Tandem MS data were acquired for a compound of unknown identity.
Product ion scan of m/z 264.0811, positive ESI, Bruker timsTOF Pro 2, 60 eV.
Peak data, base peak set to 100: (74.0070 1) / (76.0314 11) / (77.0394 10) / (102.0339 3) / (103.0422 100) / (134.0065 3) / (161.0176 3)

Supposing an [M+H]+ ion, M works out to 264.0811 - 1.0073 = 263.0738 Da.
Formula: C12H13N3O2S, +3.7 ppm, RDBE 8 (one of 30 candidates at 10 ppm).
Annotated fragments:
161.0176 C8H5N2S+, loss of C4H9NO2
77.0394 C6H5+, loss of C6H9N3O2S; phenyl
76.0314 C6H4+, loss of C6H10N3O2S
Structural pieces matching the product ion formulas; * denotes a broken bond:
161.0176 *c1nnc(-c2ccccc2)s1
77.0394 *c1ccccc1
76.0314 *c1ccccc1
Solution: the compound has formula C12H13N3O2S and SMILES CN(CCC(=O)O)c1nnc(-c2ccccc2)s1.
